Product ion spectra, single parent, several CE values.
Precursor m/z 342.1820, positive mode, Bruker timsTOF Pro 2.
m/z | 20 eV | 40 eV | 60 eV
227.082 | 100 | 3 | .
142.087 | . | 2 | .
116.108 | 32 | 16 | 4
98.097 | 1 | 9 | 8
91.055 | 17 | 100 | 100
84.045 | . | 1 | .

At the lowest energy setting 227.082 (C13H11N2O2+) is the base peak; at the highest, 91.055 (C7H7+) is.
1. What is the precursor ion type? [M+H]+
2. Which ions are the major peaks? 227.082 C13H11N2O2+; 116.108 C6H14NO+; 91.055 C7H7+
3. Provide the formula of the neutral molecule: C19H23N3O3
4. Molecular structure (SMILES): CC1CN(C(=O)Nc2cccn(Cc3ccccc3)c2=O)CC(C)O1
